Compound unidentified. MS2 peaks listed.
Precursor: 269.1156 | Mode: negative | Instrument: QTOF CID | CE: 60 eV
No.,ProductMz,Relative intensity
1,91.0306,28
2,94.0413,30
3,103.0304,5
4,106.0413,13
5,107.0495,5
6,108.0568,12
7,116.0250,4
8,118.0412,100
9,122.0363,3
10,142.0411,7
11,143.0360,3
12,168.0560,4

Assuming [M-H]-, subtracting the adduct gives 269.1156 + 1.0073 = 270.1229 Da for the neutral.
Candidates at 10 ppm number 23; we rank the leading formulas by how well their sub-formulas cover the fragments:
C13H14N6O -0.1 ppm, 100%
C12H18N2O5 +4.8 ppm, 97%
C13H19FN2OS +9.9 ppm, 97%
C10H15FN6O2 -4.4 ppm, 93%
C11H19N4O2P -6.2 ppm, 93%
On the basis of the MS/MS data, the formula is C13H14N6O (-0.1 ppm; 10 rings and double bonds).
Fragment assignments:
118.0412 C6H4N3-, loss of C7H9N3O
108.0568 C5H6N3-, loss of C8H7N3O
106.0413 C5H4N3-, loss of C8H9N3O
94.0413 C4H4N3-, loss of C9H9N3O
91.0306 C5H3N2-, loss of C8H10N4O
Candidate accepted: COC1CC(c2ncn[nH]2)N(c2ccc(C#N)nc2)C1, C13H14N6O.
